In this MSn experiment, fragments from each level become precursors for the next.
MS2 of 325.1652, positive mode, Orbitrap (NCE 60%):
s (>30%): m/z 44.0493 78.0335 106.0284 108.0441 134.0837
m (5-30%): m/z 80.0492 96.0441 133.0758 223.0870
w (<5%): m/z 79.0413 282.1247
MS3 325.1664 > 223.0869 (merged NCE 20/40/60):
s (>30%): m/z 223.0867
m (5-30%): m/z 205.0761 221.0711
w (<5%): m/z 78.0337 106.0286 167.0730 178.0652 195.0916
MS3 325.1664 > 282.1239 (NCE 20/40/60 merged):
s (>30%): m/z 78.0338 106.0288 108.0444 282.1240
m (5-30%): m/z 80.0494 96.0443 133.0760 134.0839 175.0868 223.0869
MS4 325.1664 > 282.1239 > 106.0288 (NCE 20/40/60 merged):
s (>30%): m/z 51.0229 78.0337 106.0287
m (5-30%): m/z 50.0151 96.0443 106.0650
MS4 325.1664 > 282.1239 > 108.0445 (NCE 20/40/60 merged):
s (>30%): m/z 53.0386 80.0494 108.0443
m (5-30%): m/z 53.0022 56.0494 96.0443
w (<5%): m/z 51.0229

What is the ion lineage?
C18H21N4O2+ -(C4H10N2O)-> C14H11N2O+
C18H21N4O2+ -(C2H5N)-> C16H16N3O2+ -(C10H12N2O)-> C6H4NO+
C18H21N4O2+ -(C2H5N)-> C16H16N3O2+ -(C10H10N2O)-> C6H6NO+
{"adduct": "[M+H]+", "formula": "C18H20N4O2", "smiles": "CC(N)CC(=O)Nc1ccc2c(c1)CCN2C(=O)c1cccnc1"}
